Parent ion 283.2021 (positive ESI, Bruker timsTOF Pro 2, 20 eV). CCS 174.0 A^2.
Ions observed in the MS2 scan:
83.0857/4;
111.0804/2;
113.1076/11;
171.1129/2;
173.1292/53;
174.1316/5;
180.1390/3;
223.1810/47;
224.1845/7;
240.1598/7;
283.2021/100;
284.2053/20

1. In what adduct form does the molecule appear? [M+H]+
2. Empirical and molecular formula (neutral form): C15H26N2O3
3. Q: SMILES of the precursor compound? CC(CC(=O)O)N1CCN(C(=O)CC2CCCC2)CC1
